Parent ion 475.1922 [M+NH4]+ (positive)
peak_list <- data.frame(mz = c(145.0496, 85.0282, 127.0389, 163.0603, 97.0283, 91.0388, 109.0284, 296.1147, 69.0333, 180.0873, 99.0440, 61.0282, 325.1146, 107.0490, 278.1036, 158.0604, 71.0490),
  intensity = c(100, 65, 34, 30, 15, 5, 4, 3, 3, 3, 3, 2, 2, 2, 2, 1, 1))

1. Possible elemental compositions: C20H27NO11 (-0.1 ppm), C25H29ClNO3P (+2.2 ppm), C12H31ClF2N7O3PS (-4.3 ppm); 112 CHNOPSFCl formulas within 5 ppm
2. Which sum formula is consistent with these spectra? C20H27NO11
3. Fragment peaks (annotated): 163.0603 C6H11O5+; 145.0496 C6H9O4+; 127.0389 C6H7O3+; 97.0283 C5H5O2+; 85.0282 C4H5O2+
4. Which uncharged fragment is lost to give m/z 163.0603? C14H20N2O6
5. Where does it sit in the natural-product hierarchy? Amino acids and Peptides; Amino acid glycosides
6. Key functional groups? alcohol, nitrile, glycoside, benzene ring
7. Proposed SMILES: N#CC(OC1OC(COC2OC(CO)C(O)C(O)C2O)C(O)C(O)C1O)c1ccccc1
8. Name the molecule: amygdalin
9. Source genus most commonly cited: Prunus
10. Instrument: Orbitrap ID-X
11. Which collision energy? 20% (normalized)
